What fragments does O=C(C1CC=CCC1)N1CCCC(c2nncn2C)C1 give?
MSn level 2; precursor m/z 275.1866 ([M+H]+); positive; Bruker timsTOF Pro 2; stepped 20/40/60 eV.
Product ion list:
79.055 [7] [C6H7+]
81.070 [12] [C6H9+]
96.056 [2] [C4H6N3+]
97.064 [7] [C6H9O+]
98.071 [3] [C4H8N3+]
110.072 [8] [C5H8N3+]
138.103 [64] [C7H12N3+]
150.103 [4] [C8H12N3+]
167.130 [100] [C8H15N4+]
257.177 [10] [C15H21N4+]
275.187 [87] [C15H23N4O+]
